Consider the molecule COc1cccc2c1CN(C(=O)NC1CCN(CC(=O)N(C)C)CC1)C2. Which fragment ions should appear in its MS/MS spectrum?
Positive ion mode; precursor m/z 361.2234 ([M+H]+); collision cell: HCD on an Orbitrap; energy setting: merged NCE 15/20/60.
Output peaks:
ABUNDANT (> 30 %) at m/z 139.086 [C7H11N2O+], 212.139 [C10H18N3O2+].
LESS ABUNDANT (5–30 %) at m/z 44.049 [C2H6N+], 58.065 [C3H8N+], 96.081 [C6H10N+], 176.071 [C10H10NO2+], 197.165.
LOW ABUNDANCE (≤ 5 %) at m/z 105.070 [C8H9+], 146.060 [C9H8NO+].
